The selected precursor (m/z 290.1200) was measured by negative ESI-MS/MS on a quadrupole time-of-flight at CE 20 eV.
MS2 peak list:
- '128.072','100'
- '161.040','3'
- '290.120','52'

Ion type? [M-H]-
Molecular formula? C16H18FNO3
Peak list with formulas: 128.072 C6H10NO2-
Index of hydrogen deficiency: 8
Structure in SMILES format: O=C(CC=Cc1ccc(F)cc1)NC1CCC(C(=O)O)C1
